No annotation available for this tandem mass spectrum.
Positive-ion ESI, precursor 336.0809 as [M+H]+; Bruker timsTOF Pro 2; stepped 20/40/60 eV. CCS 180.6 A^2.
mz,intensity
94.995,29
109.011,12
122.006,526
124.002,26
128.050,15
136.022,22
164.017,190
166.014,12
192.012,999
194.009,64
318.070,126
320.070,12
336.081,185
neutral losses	H2O (water) to 318.070
formula	C18H13N3O2S
smiles	O=C1CSc2ccc(C(=O)Nc3cccc4cccnc34)cc2N1
